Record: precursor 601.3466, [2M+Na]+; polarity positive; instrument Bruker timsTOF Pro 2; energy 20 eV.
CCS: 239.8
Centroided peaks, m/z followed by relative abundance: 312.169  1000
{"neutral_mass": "289.1790", "formula": "C16H23N3O2"}
